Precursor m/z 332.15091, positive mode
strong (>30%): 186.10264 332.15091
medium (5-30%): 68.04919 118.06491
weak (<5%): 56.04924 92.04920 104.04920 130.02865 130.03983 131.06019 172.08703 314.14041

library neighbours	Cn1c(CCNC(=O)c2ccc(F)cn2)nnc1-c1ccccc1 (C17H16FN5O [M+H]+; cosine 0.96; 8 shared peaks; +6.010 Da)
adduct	[M+H]+
neutral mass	331.1433
candidate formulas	C19H17N5O (+1.0 ppm), C11H18F5N5O (+1.5 ppm), C12H27Cl2N3O3 (+2.1 ppm), C19H25NS2 (+2.4 ppm), C14H17F4N5 (+4.9 ppm); 23 CHNOPSFCl formulas within 5 ppm
formula	C19H17N5O
precursor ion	C19H18N5O+
fragments	186.10264 C11H12N3+, 118.06491 C8H8N+, 104.04920 C7H6N+
groups	amide; nitrile; benzene ring
smiles	Cn1c(CCNC(=O)c2cccc(C#N)c2)nnc1-c1ccccc1
instrument	Orbitrap ID-X
collision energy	NCE 20/30/60 merged
